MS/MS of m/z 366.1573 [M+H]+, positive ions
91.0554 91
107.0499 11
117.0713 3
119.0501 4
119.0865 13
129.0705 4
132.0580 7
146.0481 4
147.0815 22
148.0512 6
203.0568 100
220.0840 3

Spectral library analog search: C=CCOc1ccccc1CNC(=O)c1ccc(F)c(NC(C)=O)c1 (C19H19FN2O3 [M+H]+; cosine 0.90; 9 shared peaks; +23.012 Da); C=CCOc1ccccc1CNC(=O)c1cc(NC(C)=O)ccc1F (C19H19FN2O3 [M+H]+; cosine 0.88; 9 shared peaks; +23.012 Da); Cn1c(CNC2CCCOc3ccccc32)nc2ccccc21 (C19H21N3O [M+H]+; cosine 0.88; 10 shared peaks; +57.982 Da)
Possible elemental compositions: C10H26Cl2FN7O2 (-2.4 ppm), C19H19N5O3 (+3.4 ppm), C10H25ClFN5O6 (+6.3 ppm), C12H24N5O6P (+9.9 ppm); 69 CHNOPSFCl formulas within 10 ppm
Elemental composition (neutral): C19H19N5O3
Give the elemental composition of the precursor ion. C19H20N5O3+
Main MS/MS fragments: 203.0568 C9H7N4O2+; 147.0815 C10H11O+; 119.0865 C9H11+; 107.0499 C7H7O+; 91.0554 C7H7+
Which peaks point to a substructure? 91.0554 = benzyl/tropylium
SMILES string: C=CCOc1ccccc1CNC(=O)c1cnn(-c2ccc(=O)[nH]n2)c1C
Which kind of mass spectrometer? Bruker timsTOF Pro 2
Collision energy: 40 eV
Collision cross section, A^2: 193.5
